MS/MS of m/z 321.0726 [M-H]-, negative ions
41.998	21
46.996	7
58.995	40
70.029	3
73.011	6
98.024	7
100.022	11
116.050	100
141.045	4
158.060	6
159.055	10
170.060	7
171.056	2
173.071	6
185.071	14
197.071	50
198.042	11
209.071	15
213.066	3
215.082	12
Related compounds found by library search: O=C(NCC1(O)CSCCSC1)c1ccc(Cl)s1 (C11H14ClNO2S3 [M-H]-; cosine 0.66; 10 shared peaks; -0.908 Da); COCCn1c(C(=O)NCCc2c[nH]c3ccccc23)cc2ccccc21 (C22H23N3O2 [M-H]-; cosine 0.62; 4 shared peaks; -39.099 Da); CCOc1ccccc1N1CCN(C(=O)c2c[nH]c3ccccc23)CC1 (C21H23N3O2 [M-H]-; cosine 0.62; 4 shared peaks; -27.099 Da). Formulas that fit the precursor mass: C20H12F2O2 (-2.0 ppm), C15H18N2O2S2 (-3.4 ppm), C11H15FN2O8 (-4.2 ppm); 40 CHNOPSFCl formulas within 5 ppm. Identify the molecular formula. C15H18N2O2S2. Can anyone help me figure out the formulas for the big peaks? 197.071 C12H9N2O-; 116.050 C8H6N-; 58.995 C2H3S-. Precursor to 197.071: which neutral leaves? C3H8OS2. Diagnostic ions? 41.998 = cyanate. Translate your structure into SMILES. O=C(NCC1(O)CSCCSC1)c1cc2ccccc2[nH]1. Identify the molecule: N-[(6-hydroxy-1,4-dithiepan-6-yl)methyl]-1H-indole-2-carboxamide. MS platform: Orbitrap ID-X. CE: NCE 60.
